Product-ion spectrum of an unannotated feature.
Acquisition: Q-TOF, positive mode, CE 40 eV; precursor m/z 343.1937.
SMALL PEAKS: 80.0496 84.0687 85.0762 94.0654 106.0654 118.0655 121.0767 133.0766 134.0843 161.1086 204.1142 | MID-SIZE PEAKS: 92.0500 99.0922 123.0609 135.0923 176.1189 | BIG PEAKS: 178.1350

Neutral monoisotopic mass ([M+H]+): 343.1937 - 1.0073 = 342.1864 Da
Elemental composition C19H23FN4O (+2.4 ppm, RDBE 10), picked from 41 formulas within 10 ppm.
Taking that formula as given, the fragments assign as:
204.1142 C11H14N3O+, loss of C8H10FN
123.0609 C8H8F+, loss of C11H16N4O
99.0922 C5H11N2+, loss of C14H13FN2O
92.0500 C6H6N+, loss of C13H18FN3O
Interpreted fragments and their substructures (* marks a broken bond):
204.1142 *C(=O)N1CCN(Cc2ccccn2)CC1
123.0609 *Cc1ccc(F)c(C)c1
99.0922 *CN1CCN(*)CC1
92.0500 *Cc1ccccn1
What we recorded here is N-[(4-fluoro-3-methylphenyl)methyl]-4-[(pyridin-2-yl)methyl]piperazine-1-carboxamide, with formula C19H23FN4O and SMILES Cc1cc(CNC(=O)N2CCN(Cc3ccccn3)CC2)ccc1F.
